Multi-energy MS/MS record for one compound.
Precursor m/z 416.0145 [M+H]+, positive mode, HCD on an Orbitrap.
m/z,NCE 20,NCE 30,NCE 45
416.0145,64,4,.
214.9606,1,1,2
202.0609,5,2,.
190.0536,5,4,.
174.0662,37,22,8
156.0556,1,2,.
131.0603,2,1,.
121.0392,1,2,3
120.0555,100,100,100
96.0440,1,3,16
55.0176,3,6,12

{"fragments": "174.0662 C9H8N3O+, 120.0555 C6H6N3+", "formula": "C17H11BrFN5O2", "smiles": "n1oc(CCc2nc(-c3cc(Br)ccc3F)no2)nc1-c1ccccn1"}
